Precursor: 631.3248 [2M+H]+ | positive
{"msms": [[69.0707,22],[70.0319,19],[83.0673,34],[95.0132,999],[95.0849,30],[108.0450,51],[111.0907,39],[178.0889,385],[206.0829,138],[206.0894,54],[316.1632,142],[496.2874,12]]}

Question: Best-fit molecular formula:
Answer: C17H21N3O3
Question: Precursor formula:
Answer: C34H43N6O6+
Question: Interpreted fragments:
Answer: 111.0907 C6H11N2+; 108.0450 C6H6NO+; 95.0132 C5H3O2+
Question: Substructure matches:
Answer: amide; piperidine; furan
Question: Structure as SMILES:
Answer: CC(c1noc(C2CCN(C(=O)c3ccoc3)CC2)n1)C1CC1
Question: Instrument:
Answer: Bruker timsTOF Pro 2
Question: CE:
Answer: 60 eV
Question: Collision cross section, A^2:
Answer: 266.9
